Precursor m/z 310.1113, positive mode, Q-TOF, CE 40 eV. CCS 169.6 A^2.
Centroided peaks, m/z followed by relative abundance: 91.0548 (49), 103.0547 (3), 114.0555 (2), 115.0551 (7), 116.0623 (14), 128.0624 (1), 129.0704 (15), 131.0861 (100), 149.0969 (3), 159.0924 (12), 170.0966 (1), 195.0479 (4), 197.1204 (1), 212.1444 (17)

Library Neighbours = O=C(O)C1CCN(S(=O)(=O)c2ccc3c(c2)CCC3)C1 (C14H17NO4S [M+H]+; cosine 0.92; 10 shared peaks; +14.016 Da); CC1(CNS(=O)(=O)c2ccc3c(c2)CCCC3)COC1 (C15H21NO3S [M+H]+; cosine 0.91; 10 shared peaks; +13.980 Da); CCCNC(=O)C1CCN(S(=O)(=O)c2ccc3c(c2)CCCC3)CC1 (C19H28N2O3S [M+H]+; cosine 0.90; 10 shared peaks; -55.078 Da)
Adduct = [M+H]+
Neutral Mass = 309.1035
Formula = C15H19NO4S
Fragments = 195.0479 C10H11O2S+; 131.0861 C10H11+; 129.0704 C10H9+; 116.0623 C9H8+; 115.0551 C9H7+; 91.0548 C7H7+
Diagnostic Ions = 91.0548 = benzyl/tropylium
Groups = carboxylic acid; sulfonamide; benzene ring; pyrrolidine
Smiles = O=C(O)C1CCN(S(=O)(=O)c2ccc3c(c2)CCCC3)C1
